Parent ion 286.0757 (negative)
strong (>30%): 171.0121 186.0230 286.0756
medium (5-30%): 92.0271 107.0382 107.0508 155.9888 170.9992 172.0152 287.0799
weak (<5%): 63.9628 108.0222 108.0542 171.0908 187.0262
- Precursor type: [M-H]-
- Give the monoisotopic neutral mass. 287.0827
- What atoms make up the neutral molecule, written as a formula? C12H17NO5S
- Ion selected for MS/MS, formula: C12H16NO5S-
- Substructures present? carboxylic acid, methoxy, sulfonamide, benzene ring
- SMILES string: COc1ccc(S(=O)(=O)NC(C(=O)O)C(C)C)cc1
- MS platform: Bruker timsTOF Pro 2
- Which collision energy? stepped 20/40/60 eV
- Collision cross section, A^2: 164.9
